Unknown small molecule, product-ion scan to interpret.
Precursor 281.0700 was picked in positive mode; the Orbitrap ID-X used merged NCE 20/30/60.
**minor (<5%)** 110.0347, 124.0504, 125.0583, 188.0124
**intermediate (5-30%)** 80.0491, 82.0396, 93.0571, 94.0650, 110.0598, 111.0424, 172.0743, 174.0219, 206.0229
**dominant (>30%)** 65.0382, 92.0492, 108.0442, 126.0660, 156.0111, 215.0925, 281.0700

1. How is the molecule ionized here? [M+H]+
2. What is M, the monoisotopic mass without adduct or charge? 280.0630
3. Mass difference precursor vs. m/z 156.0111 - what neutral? C5H7N3O
4. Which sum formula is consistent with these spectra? C11H12N4O3S
5. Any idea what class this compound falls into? Benzene and substituted derivatives / Benzenesulfonamides
6. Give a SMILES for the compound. COc1cnc(NS(=O)(=O)c2ccc(N)cc2)nc1
7. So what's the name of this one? sulfameter
